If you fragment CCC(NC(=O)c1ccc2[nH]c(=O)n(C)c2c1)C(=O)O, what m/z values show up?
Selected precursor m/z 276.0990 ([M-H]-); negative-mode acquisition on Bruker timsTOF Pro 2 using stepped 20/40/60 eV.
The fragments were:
strong (>30%): 147.056 [C8H7N2O-] 232.109 [C12H14N3O2-] 276.099 [C13H14N3O4-]
medium (5-30%): 132.033 [C7H4N2O-]
weak (<5%): 89.027 175.051 [C9H7N2O2-] 177.067 [C9H9N2O2-]
CCS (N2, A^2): 171.8
